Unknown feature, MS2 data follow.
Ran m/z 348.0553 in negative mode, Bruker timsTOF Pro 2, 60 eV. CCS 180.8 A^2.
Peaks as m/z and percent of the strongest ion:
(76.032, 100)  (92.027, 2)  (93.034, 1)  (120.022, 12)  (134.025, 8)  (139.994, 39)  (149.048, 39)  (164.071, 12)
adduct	[M-H]-
fragments	164.071 C9H10NO2-; 149.048 C8H7NO2-; 139.994 C6H4O2S-; 120.022 C7H4O2-; 76.032 C6H4-
formula	C16H15NO6S
name	4-[(6-methoxy-3,4-dihydro-2H-1,4-benzoxazin-4-yl)sulfonyl]benzoic acid
smiles	O=S(=O)(c1ccc(C(=O)O)cc1)N1CCOc2ccc(OC)cc21
